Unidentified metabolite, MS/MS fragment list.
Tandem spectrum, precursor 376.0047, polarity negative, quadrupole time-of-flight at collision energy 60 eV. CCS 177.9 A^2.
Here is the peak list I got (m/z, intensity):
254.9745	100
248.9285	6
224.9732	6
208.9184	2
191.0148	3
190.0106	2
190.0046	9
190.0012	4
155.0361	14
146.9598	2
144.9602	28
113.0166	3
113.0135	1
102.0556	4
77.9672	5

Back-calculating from [M-H]-, 376.0047 + 1.0073 yields a neutral mass of 377.0120 Da.
170 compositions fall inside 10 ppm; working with C12H13Cl2N5O3S (+1.0 ppm; RDBE 8).
MS2 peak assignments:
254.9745 C8H4ClN4O2S-, loss of C4H8ClNO
144.9602 C6H3Cl2-, loss of C6H9N5O3S
113.0166 C6H6Cl-, loss of C6H6ClN5O3S
77.9672 NO2S-, loss of C12H12Cl2N4O
Q: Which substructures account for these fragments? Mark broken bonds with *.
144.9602 *c1cc(Cl)ccc1Cl
77.9672 *NS(*)(=O)=O
Best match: CN(C)C(=O)Cn1cnc(NS(=O)(=O)c2cc(Cl)ccc2Cl)n1 [C12H13Cl2N5O3S]
